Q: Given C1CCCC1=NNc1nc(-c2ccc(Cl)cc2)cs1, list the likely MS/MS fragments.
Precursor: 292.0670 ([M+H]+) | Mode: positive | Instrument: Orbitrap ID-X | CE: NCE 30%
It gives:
82.0650[20] (C5H8N+)
83.0729[13] (C5H9N+)
84.0807[100] (C5H10N+)
114.0372[10]
174.0251[11] (C9H6N2S+)
208.9942[38] (C9H6ClN2S+)
210.0020[21] (C9H7ClN2S+)
211.0099[10] (C9H8ClN2S+)
